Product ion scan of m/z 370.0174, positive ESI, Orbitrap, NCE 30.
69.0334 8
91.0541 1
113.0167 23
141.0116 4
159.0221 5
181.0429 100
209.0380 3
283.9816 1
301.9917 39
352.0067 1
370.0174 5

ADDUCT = [M+H]+
NEUTRAL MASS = 369.0106
CANDIDATE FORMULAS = C15H13Cl2N3O2S (-1.2 ppm), C10H13Cl2F4N3OS (+2.4 ppm), C8H4ClF4N9O2 (-3.1 ppm); 79 CHNOPSFCl formulas within 5 ppm
FORMULA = C15H13Cl2N3O2S
FRAGMENTS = 301.9917 C11H10Cl2N3OS+; 181.0429 C8H9N2OS+; 113.0167 C4H5N2S+
RDBE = 10
GROUPS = amide; benzene ring; thiazole; aryl chloride
SMILES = O=C(Cc1csc(NC(=O)C2CC2)n1)Nc1ccc(Cl)c(Cl)c1
